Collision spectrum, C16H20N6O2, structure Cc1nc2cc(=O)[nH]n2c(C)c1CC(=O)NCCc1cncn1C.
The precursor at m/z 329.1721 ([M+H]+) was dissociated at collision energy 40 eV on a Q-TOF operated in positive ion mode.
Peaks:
picco 68.050 int. 3 = C4H6N+ | picco 95.060 int. 6 = C5H7N2+ | picco 96.068 int. 12 = C5H8N2+ | picco 97.076 int. 3 = C5H9N2+ | picco 108.069 int. 2 = C6H8N2+ |
picco 109.076 int. 100 = C6H9N2+ | picco 124.051 int. 5 | picco 124.088 int. 8 = C6H10N3+ | picco 126.103 int. 11 = C6H12N3+ | picco 135.092 int. 7 |
picco 136.100 int. 8 | picco 148.087 int. 2 = C8H10N3+ | picco 150.103 int. 3 = C8H12N3+ | picco 152.083 int. 22 = C7H10N3O+ | picco 176.083 int. 28 = C9H10N3O+ |
picco 204.077 int. 4 = C10H10N3O2+ | picco 229.145 int. 2 | picco 286.166 int. 4 | picco 329.172 int. 13 = C16H21N6O2+
